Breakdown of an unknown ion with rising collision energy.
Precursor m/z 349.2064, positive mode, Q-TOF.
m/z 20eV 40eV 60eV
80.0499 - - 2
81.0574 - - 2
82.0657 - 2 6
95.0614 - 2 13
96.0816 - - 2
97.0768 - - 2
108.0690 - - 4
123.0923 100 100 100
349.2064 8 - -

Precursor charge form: [M+H]+. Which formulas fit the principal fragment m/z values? 123.0923 C7H11N2+, 95.0614 C5H7N2+. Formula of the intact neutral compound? C18H28N4OS. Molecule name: 2-(4-tert-butyl-1,3-thiazol-2-yl)-4-[(3-ethyl-1-methyl-1H-pyrazol-4-yl)methyl]morpholine. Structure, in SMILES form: CCc1nn(C)cc1CN1CCOC(c2nc(C(C)(C)C)cs2)C1.
